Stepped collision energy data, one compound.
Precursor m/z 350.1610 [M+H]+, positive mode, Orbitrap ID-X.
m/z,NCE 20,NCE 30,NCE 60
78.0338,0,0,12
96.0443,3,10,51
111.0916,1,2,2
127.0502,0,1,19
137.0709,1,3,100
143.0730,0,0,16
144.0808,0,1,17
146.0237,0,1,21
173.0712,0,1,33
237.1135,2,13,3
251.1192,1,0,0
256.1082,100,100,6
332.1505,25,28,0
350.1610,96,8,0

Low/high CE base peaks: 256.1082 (C14H14N3O2+) / 137.0709 (C7H9N2O+).
Q: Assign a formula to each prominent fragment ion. 332.1505 C19H18N5O+; 256.1082 C14H14N3O2+; 146.0237 C8H4NO2+; 137.0709 C7H9N2O+; 78.0338 C5H4N+
Q: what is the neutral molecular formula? C19H19N5O2
Structure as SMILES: CCn1nc(C)cc1C(=O)Nc1cccc(C(=O)Nc2ccccn2)c1
